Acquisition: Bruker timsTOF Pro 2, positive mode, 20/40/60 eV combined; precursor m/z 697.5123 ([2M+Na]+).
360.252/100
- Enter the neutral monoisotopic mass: 337.2617
- Neutral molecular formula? C20H35NO3
- What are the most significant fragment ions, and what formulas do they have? 360.252 C20H35NNaO3+
- Unsaturation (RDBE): 4
